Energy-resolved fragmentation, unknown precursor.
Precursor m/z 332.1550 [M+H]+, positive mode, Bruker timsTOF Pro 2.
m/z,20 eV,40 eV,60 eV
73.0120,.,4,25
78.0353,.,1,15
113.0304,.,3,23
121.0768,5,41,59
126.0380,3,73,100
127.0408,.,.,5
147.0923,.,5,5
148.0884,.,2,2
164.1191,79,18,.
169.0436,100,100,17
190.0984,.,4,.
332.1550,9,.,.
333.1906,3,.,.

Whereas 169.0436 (C7H9N2OS+) is the most intense fragment under gentle conditions, 126.0380 (C6H8NS+) prevails under harsh ones.
Q: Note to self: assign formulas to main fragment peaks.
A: 169.0436 C7H9N2OS+; 164.1191 C9H14N3+; 126.0380 C6H8NS+; 121.0768 C7H9N2+; 113.0304 C5H7NS+; 78.0353 C5H4N+
Q: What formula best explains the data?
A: C16H21N5OS
Q: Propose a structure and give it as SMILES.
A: Cc1cnc(CCNC(=O)N2CCN(c3ccccn3)CC2)s1
